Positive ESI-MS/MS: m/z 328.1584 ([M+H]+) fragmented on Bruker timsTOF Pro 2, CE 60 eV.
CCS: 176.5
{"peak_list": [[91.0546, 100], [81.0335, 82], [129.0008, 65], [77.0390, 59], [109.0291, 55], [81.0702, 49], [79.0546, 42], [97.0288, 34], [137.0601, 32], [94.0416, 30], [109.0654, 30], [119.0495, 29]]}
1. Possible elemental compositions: C16H25NO4S (+2.1 ppm), C9H19F6N5O (+5.3 ppm), C17H26FNS2 (+6.3 ppm), C12H18F5N5 (+8.8 ppm), C13H27Cl2N3O2 (+9.4 ppm); 36 CHNOPSFCl formulas within 10 ppm
2. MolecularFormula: C16H25NO4S
3. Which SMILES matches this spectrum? C1CCCC(NS(=O)(=O)c2cc(OCC)ccc2OCC)C1
